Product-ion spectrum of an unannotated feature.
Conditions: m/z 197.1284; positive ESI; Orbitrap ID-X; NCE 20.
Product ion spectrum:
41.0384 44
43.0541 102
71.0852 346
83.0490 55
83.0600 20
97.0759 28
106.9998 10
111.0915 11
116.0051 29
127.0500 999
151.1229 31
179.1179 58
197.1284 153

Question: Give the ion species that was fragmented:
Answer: [M+H]+
Question: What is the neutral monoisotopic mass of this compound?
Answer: 196.1212
Question: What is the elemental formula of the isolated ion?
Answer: C10H17N2O2+
Question: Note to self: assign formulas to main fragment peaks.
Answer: 179.1179 C10H15N2O+, 151.1229 C9H15N2+, 127.0500 C5H7N2O2+, 71.0852 C5H11+, 43.0541 C3H7+, 41.0384 C3H5+
Question: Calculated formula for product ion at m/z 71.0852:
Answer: C5H11+
Question: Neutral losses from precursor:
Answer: H2O (water) to 179.1179; CH2O2 (formic acid (or H2O + CO)) to 151.1229
Question: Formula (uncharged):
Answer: C10H16N2O2
Question: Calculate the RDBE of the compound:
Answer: 4
Question: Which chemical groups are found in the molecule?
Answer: carboxylic acid, pyrazole
Question: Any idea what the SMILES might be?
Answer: O=C(O)c1cnn(C(C)C(C)C)c1C
